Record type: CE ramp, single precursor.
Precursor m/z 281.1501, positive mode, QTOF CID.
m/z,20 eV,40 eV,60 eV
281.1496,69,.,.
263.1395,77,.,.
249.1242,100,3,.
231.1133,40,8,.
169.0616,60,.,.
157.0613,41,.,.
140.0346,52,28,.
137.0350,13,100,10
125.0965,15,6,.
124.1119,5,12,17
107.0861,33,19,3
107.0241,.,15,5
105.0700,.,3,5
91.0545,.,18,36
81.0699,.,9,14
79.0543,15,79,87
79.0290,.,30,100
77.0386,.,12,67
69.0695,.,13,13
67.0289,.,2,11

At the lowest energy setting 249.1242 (C13H17N2O3+) is the base peak; at the highest, 79.0290 (C4H3N2+) is.
Adduct: [M+H]+
Fragments: 263.1395 C14H19N2O3+; 249.1242 C13H17N2O3+; 231.1133 C13H15N2O2+; 169.0616 C7H9N2O3+; 157.0613 C6H9N2O3+; 140.0346 C6H6NO3+; 137.0350 C6H5N2O2+; 125.0965 C8H13O+
Formula: C14H20N2O4
Smiles: COCc1nocc1C(=O)N1CCC(O)C12CCCC2
